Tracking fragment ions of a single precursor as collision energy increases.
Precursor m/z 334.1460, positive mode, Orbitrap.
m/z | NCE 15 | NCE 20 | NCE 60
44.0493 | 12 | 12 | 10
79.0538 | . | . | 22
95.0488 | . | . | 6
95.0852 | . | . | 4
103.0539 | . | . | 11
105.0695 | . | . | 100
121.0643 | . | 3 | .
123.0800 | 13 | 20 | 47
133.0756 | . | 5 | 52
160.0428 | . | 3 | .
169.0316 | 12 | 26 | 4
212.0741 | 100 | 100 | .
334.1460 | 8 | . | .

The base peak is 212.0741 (C10H14NO2S+) when the collision energy is low and 105.0695 (C8H9+) when it is high.
{"adduct": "[M+H]+", "fragments": "212.0741 C10H14NO2S+, 169.0316 C8H9O2S+, 123.0800 C8H11O+, 105.0695 C8H9+, 103.0539 C8H7+, 79.0538 C6H7+, 44.0493 C2H6N+", "formula": "C18H23NO3S", "smiles": "Cc1cc(C)cc(OCCNS(=O)(=O)c2ccc(C)c(C)c2)c1"}
